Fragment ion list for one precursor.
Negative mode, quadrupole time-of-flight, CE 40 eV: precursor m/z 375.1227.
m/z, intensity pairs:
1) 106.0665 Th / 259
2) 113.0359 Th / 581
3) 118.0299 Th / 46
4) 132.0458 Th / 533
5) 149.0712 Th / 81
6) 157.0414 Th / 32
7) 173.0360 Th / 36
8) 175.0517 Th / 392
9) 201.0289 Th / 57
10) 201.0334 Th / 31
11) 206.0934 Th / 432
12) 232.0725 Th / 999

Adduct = [M+Cl]-
Neutral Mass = 340.1535
Precursor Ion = C18H20ClN4O3-
Fragments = 232.0725 C11H10N3O3-, 132.0458 C8H6NO-, 113.0359 C4H5N2O2-
Formula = C18H20N4O3
Rdbe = 11
Groups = amide; benzene ring; pyridine
Smiles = CNC(=O)CNC(=O)c1cccc(NC(=O)Cc2ccc(C)nc2)c1
